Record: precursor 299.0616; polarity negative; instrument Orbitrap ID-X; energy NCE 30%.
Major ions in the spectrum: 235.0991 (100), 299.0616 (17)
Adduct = [M-H]-
Formula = C14H12N4O2S
Groups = sulfonamide; benzene ring; pyridine; pyrazole
Smiles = O=S(=O)(Nc1ccccn1)c1ccc(-n2cccn2)cc1
